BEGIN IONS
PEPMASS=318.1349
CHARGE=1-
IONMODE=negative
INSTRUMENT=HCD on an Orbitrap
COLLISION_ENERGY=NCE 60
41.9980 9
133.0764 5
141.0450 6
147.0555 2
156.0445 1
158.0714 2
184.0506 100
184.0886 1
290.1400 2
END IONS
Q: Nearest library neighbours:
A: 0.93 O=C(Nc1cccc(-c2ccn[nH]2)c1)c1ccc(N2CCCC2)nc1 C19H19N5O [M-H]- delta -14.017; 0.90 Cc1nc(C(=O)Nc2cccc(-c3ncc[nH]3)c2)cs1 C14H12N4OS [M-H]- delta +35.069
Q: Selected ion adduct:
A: [M-H]-
Q: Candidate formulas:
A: C8H23FN5O5P (+0.3 ppm), C12H24F3NO3S (-2.3 ppm), C18H17N5O (-3.6 ppm); 18 CHNOPSFCl formulas within 5 ppm
Q: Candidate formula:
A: C18H17N5O
Q: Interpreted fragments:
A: 184.0506 C10H6N3O-; 141.0450 C9H5N2-; 133.0764 C8H9N2-; 41.9980 CNO-
Q: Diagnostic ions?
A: 41.9980 = cyanate
Q: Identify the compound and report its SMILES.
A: O=C(Nc1cccc(-c2ccn[nH]2)c1)c1ncnc2c1CCCC2
